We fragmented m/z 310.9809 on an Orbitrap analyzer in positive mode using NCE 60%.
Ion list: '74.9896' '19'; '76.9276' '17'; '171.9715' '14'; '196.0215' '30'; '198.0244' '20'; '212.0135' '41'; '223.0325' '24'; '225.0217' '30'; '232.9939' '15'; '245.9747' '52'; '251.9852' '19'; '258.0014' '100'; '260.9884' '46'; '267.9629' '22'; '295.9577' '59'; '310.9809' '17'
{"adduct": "[M+H]+", "formula": "C13H8Cl2N2OS", "smiles": "c1c(Cl)ccc(-c2cc(SC)c(C#N)c(=O)[nH]2)c1Cl"}
